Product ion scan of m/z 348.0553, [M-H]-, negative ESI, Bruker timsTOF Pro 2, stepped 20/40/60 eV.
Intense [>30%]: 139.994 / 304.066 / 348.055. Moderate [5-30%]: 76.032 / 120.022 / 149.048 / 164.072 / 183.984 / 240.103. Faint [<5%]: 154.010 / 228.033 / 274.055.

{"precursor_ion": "C16H14NO6S-", "fragments": "304.066 C15H14NO4S-, 139.994 C6H4O2S-, 76.032 C6H4-", "formula": "C16H15NO6S", "groups": "carboxylic acid, methoxy, aniline nitrogen, sulfonamide, benzene ring", "smiles": "COc1ccc2c(c1)N(S(=O)(=O)c1ccc(C(=O)O)cc1)CCO2"}
